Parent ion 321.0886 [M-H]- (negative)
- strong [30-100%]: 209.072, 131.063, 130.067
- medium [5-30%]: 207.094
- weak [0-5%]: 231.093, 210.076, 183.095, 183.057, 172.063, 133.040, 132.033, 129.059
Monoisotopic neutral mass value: 322.0954
Elemental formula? C18H14N2O4
MS2 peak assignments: 209.072 C13H9N2O-, 183.095 C12H11N2-, 183.057 C11H7N2O-, 132.033 C7H4N2O-
What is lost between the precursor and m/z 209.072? C5H4O3
Deduced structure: O=C(O)c1coc(C(=O)Nc2ccccc2Nc2ccccc2)c1
MS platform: Bruker timsTOF Pro 2
Collision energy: 40 eV
CCS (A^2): 178.9
